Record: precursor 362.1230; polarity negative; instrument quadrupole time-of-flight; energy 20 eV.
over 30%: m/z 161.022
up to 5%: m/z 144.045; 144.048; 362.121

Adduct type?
[M+HCOO]-
Chemical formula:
C15H18F3NO3
Going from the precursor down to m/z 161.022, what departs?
C9H15NO4
Deduced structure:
O=C(NCC(O)COc1ccc(C(F)(F)F)cc1)C1CCC1
Putative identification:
N-{2-hydroxy-3-[4-(trifluoromethyl)phenoxy]propyl}cyclobutanecarboxamide
